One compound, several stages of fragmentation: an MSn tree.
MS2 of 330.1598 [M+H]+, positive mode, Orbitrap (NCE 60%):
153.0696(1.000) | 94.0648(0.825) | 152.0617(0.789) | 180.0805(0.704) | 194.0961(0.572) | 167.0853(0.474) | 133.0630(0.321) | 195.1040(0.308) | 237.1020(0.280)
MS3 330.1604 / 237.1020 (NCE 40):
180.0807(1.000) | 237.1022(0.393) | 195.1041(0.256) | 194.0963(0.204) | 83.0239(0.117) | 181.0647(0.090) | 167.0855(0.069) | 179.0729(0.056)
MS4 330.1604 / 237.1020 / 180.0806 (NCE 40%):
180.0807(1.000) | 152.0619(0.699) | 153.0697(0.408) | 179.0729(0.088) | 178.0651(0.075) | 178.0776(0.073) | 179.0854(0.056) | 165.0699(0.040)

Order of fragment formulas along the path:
C21H20N3O+, minus C6H7N gives C15H13N2O+, minus C2H3NO gives C13H10N+
FORMULA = C21H19N3O
SMILES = CC(=NNC(=O)Nc1ccccc1)c1ccc(-c2ccccc2)cc1
